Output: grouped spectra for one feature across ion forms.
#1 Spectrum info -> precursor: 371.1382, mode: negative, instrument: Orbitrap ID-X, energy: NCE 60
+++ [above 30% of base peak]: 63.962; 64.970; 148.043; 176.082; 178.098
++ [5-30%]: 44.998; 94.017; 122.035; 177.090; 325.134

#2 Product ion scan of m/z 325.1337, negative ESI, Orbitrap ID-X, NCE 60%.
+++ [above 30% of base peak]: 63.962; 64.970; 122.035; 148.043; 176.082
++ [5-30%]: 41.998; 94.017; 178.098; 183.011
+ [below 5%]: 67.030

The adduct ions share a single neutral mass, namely 326.1400 from 371.1382 as [M+HCOO]-, 326.1410 from 325.1337 as [M-H]-.
Formula	C14H22N4O3S
Fragments	from the [M-H]- precursor, 176.082 C9H10N3O-; 148.043 C5H10NO2S-; 122.035 C5H4N3O-; 64.970 HO2S-; 63.962 O2S-
Smiles	O=C(c1cn[nH]c1)N1CCC(S(=O)(=O)N2CCCCC2)CC1
